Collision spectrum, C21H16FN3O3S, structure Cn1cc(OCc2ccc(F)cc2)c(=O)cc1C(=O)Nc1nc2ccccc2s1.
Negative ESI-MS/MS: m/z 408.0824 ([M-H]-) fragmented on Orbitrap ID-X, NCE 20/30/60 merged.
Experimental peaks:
299.0366 1000 C14H9N3O3S-
408.0820 289 C21H15FN3O3S-
271.0421 167
256.0187 137 C12H6N3O2S-
94.0293 74 C5H4NO-
270.0345 61 C13H8N3O2S-
137.0352 56 C6H5N2O2-
148.0097 49 C7H4N2S-
122.0243 42 C6H4NO2-
123.0321 40 C6H5NO2-
149.0168 34 C7H5N2S-
228.0233 22
119.0246 21 C6H3N2O-
227.0285 21
